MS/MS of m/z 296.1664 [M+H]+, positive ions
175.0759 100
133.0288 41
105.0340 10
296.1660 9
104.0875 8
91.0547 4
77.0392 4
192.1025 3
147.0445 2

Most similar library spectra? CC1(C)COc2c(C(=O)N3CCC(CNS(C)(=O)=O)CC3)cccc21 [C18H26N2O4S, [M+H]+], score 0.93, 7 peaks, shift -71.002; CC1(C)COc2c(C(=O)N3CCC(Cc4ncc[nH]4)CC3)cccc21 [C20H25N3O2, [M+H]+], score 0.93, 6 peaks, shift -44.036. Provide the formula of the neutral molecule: C16H22FNO3. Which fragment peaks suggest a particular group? 105.0340 = benzoyl; 91.0547 = benzyl/tropylium. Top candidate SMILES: CC(CO)(CCF)NC(=O)c1cccc2c1OC(C)(C)C2. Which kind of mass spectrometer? Bruker timsTOF Pro 2. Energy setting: 20/40/60 eV combined. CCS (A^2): 167.0.
